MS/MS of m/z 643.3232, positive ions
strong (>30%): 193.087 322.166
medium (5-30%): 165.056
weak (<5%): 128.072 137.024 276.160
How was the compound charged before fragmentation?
[2M+H]+
Molecular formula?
C17H23NO5
SMILES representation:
CCOc1ccc(C(=O)N2CCC(C)(C(=O)O)C2)cc1OCC
Which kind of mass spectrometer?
Bruker timsTOF Pro 2
Which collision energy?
20/40/60 eV combined
Collision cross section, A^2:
241.3
